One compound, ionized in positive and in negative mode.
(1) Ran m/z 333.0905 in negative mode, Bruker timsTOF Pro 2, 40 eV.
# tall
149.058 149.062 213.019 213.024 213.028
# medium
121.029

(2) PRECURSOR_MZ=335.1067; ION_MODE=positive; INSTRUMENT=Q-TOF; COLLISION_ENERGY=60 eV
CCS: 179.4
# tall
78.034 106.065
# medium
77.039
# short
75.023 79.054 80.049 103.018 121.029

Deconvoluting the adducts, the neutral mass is 334.0978 from 333.0905 as [M-H]-, 334.0994 from 335.1067 as [M+H]+.
Question: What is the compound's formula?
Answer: C16H18N2O4S
Question: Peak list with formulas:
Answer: from the [M-H]- precursor, 213.024 C9H9O4S-, 149.062 C9H9O2-, 121.029 C7H5O2-
Question: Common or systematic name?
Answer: ethyl 3-{[1-(pyridin-2-yl)ethyl]sulfamoyl}benzoate
Question: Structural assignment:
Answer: O=C(OCC)c1cccc(S(=O)(=O)NC(C)c2ccccn2)c1
